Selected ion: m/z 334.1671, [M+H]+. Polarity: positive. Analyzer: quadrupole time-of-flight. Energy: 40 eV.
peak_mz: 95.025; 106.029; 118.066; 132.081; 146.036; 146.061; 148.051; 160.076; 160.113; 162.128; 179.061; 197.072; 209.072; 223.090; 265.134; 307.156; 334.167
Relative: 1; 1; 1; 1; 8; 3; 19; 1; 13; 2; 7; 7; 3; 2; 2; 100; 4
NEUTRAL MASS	333.1590
PRECURSOR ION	C19H20N5O+
FRAGMENTS	197.072 C12H9N2O+, 179.061 C12H7N2+, 160.113 C11H14N+
FORMULA	C19H19N5O
RDBE	13
GROUPS	amide; benzene ring; pyridine
SMILES	N1(C(=O)c2ccc(-n3cncn3)nc2)CCCC(C)c2ccccc21
